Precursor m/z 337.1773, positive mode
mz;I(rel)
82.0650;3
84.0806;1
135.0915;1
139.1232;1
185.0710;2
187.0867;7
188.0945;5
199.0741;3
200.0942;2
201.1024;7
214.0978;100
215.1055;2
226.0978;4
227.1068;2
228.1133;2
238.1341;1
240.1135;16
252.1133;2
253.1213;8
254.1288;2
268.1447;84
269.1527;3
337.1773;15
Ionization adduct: [M+H]+
State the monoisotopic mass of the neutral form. 336.1699
Chemical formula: C18H20N6O
Formula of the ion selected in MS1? C18H21N6O+
Annotated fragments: 268.1447 C16H18N3O+; 240.1135 C14H14N3O+; 226.0978 C13H12N3O+; 214.0978 C12H12N3O+; 187.0867 C11H11N2O+
Neutral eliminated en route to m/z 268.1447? C2H3N3
Detected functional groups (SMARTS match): methoxy; benzene ring; piperidine
Which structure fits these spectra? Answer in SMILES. COc1ccccc1-c1ccc(N2CCC(n3ccnn3)CC2)nn1
Which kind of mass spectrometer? Orbitrap ID-X
CE: NCE 30%
